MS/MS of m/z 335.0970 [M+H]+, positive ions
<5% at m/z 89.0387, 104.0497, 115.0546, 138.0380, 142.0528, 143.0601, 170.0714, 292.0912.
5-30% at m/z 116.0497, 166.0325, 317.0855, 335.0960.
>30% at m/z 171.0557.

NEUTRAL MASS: 334.0888
FORMULA: C18H14N4OS
FRAGMENTS: 317.0855 C18H13N4S+; 171.0557 C10H7N2O+; 166.0325 C8H8NOS+
NEUTRAL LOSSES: H2O (water) to 317.0855
NAME: N-{3-cyano-4H,5H,6H-cyclopenta[b]thiophen-2-yl}-1-phenyl-1H-pyrazole-3-carboxamide
SMILES: N#Cc1c(NC(=O)c2ccn(-c3ccccc3)n2)sc2c1CCC2
INSTRUMENT: Bruker timsTOF Pro 2
COLLISION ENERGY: 40 eV
CCS: 182.8
